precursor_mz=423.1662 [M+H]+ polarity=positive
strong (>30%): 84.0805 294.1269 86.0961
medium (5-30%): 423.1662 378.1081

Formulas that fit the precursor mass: C20H24F2N4O2S (+0.3 ppm), C10H22F4N10O2S (+1.2 ppm), C16H31N4O3PS2 (+3.3 ppm); 91 CHNOPSFCl formulas within 5 ppm
What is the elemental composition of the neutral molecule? C20H24F2N4O2S
Structural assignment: CN(C)CCCn1c2c(c(SCC(=O)Nc3ccc(F)cc3F)nc1=O)CCC2
MS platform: Orbitrap ID-X
Energy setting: NCE 20
